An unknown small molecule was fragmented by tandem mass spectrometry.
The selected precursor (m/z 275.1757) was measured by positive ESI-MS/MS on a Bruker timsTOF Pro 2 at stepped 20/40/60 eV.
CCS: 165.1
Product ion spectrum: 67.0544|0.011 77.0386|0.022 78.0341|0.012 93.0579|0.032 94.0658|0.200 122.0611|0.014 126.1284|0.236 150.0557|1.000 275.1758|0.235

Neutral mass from [M+H]+: 275.1757 - 1.0073 = 274.1684 Da.
Mass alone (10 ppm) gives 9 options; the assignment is C16H22N2O2, error +1.1 ppm, RDBE 7.
Product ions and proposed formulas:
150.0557 C8H8NO2+, loss of C8H15N
126.1284 C8H16N+, loss of C8H7NO2
94.0658 C6H8N+, loss of C10H15NO2
93.0579 C6H7N+, loss of C10H16NO2
Substructures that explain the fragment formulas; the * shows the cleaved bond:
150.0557 *C(=O)c1c(C)cc(C)[nH]c1=O
126.1284 *N1CC2CCCCC2C1
What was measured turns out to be C1C2CCCCC2CN1C(=O)c1c(C)cc(C)[nH]c1=O, i.e. C16H22N2O2.
